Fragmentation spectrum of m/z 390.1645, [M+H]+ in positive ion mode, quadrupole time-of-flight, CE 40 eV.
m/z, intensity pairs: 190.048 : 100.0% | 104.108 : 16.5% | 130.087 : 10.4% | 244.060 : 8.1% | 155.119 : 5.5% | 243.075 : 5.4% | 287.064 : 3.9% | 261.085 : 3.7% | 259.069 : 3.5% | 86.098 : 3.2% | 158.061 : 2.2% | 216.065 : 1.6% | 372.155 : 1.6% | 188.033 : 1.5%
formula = C17H22F3N3O4
smiles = CCC(CO)N(C)C(=O)NC1CCN(c2cccc(OC(F)(F)F)c2)C1=O
